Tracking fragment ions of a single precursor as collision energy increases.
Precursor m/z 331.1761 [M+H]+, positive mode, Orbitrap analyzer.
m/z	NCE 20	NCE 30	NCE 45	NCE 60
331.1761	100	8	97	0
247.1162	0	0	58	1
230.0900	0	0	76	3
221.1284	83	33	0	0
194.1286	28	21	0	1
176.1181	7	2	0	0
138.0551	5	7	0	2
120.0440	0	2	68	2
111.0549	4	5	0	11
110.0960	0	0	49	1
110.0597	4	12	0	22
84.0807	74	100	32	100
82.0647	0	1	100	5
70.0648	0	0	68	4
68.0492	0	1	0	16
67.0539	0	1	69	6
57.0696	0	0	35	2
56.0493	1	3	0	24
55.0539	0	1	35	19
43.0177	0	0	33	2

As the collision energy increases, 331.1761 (C17H23N4O3+) gives way to 84.0807 (C5H10N+) as the dominant ion.
Can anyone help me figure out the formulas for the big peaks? 221.1284 C12H17N2O2+; 194.1286 C10H16N3O+; 120.0440 C7H6NO+; 111.0549 C5H7N2O+; 110.0960 C7H12N+; 110.0597 C6H8NO+; 84.0807 C5H10N+; 82.0647 C5H8N+
Give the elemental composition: C17H22N4O3
Structural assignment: Cc1ccc(OCC2CCN(C(=O)Cc3c(C)noc3C)C2)nn1
